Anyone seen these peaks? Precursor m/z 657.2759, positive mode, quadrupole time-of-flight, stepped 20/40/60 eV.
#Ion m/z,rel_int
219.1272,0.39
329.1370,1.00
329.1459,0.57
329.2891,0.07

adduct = [2M+H]+
neutral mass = 328.1358
formula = C17H20N4OS
smiles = Cc1ccsc1CN(C(=O)c1ccc2nnc(C)n2c1)C(C)C
